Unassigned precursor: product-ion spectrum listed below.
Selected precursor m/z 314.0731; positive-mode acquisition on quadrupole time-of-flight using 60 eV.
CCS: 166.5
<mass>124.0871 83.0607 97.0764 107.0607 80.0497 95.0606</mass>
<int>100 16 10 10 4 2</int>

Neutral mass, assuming [M+H]+: 314.0731 - 1.0073 = 313.0658 Da.
64 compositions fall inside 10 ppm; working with C13H16ClN3O2S (+2.1 ppm; RDBE 7).
MS2 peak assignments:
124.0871 C6H10N3+, loss of C7H7ClO2S
107.0607 C6H7N2+, loss of C7H10ClNO2S
97.0764 C5H9N2+, loss of C8H8ClNO2S
80.0497 C5H6N+, loss of C8H11ClN2O2S
Putative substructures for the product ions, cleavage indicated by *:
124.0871 *Nc1c(C)c(C)nn1C
107.0607 *c1c(C)c(C)nn1C
Answer: C13H16ClN3O2S, Cc1ccc(S(=O)(=O)Nc2c(C)c(C)nn2C)c(Cl)c1
